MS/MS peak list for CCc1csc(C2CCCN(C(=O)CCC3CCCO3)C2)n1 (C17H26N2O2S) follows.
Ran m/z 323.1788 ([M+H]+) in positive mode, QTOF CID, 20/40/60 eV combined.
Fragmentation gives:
major: 323.1796 197.1115 168.0847
moderate: 127.0758 85.0285 81.0700 180.0847 140.0534 126.0375 79.0542 128.0529
minor: 127.0450
CCS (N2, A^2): 167.7
